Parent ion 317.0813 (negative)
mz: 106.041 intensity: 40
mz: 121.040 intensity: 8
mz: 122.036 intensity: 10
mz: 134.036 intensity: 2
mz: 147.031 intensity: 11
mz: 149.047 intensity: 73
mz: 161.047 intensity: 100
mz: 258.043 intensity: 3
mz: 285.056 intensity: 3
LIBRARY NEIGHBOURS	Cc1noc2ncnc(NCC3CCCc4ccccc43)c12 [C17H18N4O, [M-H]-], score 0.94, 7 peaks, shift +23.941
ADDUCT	[M-H]-
CANDIDATE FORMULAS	C15H15ClN4O2 (+0.7 ppm), C10H20FO8P (+1.9 ppm), C9H17ClF2N4O4 (-6.5 ppm), C10H17F3N2O4S (+7.7 ppm); 76 CHNOPSFCl formulas within 10 ppm
FORMULA	C15H15ClN4O2
PRECURSOR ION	C15H14ClN4O2-
FRAGMENTS	285.056 C14H10ClN4O-, 258.043 C13H9ClN3O-, 161.047 C7H5N4O-, 149.047 C6H5N4O-, 147.031 C6H3N4O-, 122.036 C5H4N3O-, 106.041 C5H4N3-
NEUTRAL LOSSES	CH4O (methanol) to 285.056
GROUPS	methoxy; benzene ring; pyrimidine; aryl chloride
SMILES	COC(CNc1ncnc2onc(C)c12)c1ccc(Cl)cc1
INSTRUMENT	Bruker timsTOF Pro 2
COLLISION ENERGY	40 eV
CCS	173.4
